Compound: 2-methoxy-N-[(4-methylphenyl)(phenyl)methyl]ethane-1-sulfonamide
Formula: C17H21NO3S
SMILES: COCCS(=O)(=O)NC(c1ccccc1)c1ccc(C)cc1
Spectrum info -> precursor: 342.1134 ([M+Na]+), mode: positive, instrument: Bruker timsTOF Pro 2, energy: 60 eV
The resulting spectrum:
141.0691,8
153.0701,5
165.0703,77
166.0775,100
178.0781,3
179.0846,7
181.1010,2
Ion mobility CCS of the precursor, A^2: 263.5
